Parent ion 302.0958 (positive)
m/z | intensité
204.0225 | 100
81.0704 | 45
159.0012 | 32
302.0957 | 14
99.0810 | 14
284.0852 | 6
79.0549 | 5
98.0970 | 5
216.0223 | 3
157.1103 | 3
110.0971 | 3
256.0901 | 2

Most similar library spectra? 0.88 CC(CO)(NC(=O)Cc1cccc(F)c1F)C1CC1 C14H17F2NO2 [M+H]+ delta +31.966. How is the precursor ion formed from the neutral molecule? [M+H]+. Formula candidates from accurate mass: C14H17ClFNO3 (+1.4 ppm), C12H16FN3O3S (-3.7 ppm), C20H12FNO (-5.9 ppm); 44 CHNOPSFCl formulas within 10 ppm. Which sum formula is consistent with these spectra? C14H17ClFNO3. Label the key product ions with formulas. 284.0852 C14H16ClFNO2+; 204.0225 C8H8ClFNO2+; 159.0012 C7H5ClFO+; 99.0810 C6H11O+; 98.0970 C6H12N+; 81.0704 C6H9+. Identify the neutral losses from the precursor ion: H2O (water) to 284.0852. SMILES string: CC(CO)(NC(=O)COc1ccc(Cl)c(F)c1)C1CC1. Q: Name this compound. 2-(4-chloro-3-fluorophenoxy)-N-(2-cyclopropyl-1-hydroxypropan-2-yl)acetamide. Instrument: Bruker timsTOF Pro 2. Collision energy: 20 eV. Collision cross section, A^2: 170.8.
